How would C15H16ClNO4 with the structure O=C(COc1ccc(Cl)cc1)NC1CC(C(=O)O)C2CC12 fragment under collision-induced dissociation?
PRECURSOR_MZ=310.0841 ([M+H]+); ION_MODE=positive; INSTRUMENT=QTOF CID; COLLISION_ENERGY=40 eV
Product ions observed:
strong (>30%): 141.011 79.055 77.039 111.001
medium (5-30%): 113.017 97.066 81.071
weak (<5%): 137.083
Collision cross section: 175.1
